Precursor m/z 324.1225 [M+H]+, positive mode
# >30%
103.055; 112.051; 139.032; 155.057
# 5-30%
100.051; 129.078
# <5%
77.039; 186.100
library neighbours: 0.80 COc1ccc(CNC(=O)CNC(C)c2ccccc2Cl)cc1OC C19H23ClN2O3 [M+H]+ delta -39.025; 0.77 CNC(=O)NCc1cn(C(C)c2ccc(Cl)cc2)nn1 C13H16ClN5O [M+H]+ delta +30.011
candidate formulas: C14H18ClN5O2 (+1.0 ppm), C11H22Cl2F3N3 (+2.9 ppm), C12H19F6NS (+3.0 ppm), C20H13N5 (-5.8 ppm); 53 CHNOPSFCl formulas within 10 ppm
formula: C14H18ClN5O2
precursor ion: C14H19ClN5O2+
fragments: 186.100 C6H12N5O2+; 139.032 C8H8Cl+; 129.078 C4H9N4O+; 112.051 C4H6N3O+; 103.055 C8H7+; 100.051 C3H6N3O+; 77.039 C6H5+
diagnostic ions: 77.039 = phenyl
groups: urea, benzene ring, aryl chloride
name: 1-[1-(3-chlorophenyl)ethyl]-1-methyl-3-[(4-methyl-5-oxo-4,5-dihydro-1H-1,2,4-triazol-3-yl)methyl]urea
smiles: CC(c1cccc(Cl)c1)N(C)C(=O)NCc1n[nH]c(=O)n1C
instrument: Bruker timsTOF Pro 2
collision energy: 40 eV
ccs: 175.7
